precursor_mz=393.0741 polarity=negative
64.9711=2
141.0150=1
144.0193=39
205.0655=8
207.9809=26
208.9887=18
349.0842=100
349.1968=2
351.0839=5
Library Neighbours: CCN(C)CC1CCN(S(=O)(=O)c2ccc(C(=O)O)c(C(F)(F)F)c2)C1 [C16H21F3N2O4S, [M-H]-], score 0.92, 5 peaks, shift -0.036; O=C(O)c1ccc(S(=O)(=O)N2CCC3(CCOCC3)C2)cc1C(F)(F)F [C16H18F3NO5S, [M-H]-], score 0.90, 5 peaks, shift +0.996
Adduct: [M-H]-
Candidate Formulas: C15H17F3N2O5S (+0.9 ppm), C18H19O8P (-1.0 ppm), C14H16ClN8O2P (-2.2 ppm), C14H16F2N2O9 (-2.6 ppm); 213 CHNOPSFCl formulas within 10 ppm
Formula: C15H17F3N2O5S
Neutral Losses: CO2 (carbon dioxide) to 349.0842
Smiles: CC(C)N1CCN(S(=O)(=O)c2ccc(C(=O)O)c(C(F)(F)F)c2)CC1=O
Instrument: Bruker timsTOF Pro 2
Collision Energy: stepped 20/40/60 eV
Ccs: 180.2
